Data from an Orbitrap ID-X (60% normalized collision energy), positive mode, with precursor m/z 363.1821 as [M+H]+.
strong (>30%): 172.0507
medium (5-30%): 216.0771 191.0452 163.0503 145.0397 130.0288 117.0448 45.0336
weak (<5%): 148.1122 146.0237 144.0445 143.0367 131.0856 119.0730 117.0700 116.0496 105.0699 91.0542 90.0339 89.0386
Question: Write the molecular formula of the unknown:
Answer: C21H22N4O2
Question: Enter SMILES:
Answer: CCc1ccc(C2CNCCN2C(=O)c2n[nH]c(=O)c3ccccc23)cc1
